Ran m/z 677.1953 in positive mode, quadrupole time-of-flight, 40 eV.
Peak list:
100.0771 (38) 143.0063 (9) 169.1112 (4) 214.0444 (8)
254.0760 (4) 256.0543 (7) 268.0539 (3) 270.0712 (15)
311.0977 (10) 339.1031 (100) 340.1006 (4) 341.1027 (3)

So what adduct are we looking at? [2M+H]+. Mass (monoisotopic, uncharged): 338.0946. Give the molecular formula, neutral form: C15H16ClFN4O2. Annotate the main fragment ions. 143.0063 C7H5ClF+, 100.0771 C5H10NO+. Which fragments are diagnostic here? 100.0771 = methylene-morpholinium. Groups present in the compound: amide; benzene ring; morpholine; aryl fluoride; aryl chloride. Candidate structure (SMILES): O=C(Cc1c(F)cccc1Cl)N1CCOC(Cn2ccnn2)C1.
